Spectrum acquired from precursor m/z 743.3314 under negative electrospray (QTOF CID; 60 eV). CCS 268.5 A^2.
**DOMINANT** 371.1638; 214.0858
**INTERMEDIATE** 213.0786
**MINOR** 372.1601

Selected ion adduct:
[2M-H]-
Neutral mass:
372.1699
Composition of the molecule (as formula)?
C21H20N6O
Which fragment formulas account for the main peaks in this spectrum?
371.1638 C21H19N6O-; 213.0786 C11H9N4O-
Degree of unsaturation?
15
Which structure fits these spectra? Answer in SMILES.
CCc1cc(=O)[nH]c(-c2ccc(NCc3ccc(-n4ccnc4)cc3)nc2)n1
